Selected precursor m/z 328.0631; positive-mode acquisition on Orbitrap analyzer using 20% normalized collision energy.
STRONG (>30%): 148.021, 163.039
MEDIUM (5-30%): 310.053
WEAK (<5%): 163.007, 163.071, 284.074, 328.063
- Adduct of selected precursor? [M+H]+
- Molecular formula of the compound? C17H13NO4S
- MS2 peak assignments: 310.053 C17H12NO3S+, 163.039 C9H7O3+, 148.021 C8H6NS+
- Which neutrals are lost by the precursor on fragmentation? H2O (water) to 310.053
- Sum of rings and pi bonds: 12
- Structure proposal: O=C(OCc1nc2ccccc2s1)c1ccc2c(c1)OCCO2
